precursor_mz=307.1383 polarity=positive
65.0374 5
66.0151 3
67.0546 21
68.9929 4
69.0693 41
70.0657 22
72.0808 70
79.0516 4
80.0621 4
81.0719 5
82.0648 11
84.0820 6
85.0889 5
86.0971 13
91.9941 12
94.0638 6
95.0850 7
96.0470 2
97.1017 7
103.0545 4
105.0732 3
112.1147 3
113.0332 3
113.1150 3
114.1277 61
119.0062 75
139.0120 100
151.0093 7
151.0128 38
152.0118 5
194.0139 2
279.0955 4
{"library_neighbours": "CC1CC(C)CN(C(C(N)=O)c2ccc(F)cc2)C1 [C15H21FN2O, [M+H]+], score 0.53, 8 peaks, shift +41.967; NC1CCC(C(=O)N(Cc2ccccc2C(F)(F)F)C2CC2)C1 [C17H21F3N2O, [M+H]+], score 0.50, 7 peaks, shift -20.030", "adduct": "[M+H]+", "formula": "C12H17F3N4O2", "smiles": "C(=O)(NCc1nc(C(F)(F)F)no1)NCC1(CCC)CC1", "instrument": "Bruker timsTOF Pro 2", "collision_energy": "60 eV", "ccs": "166.8"}
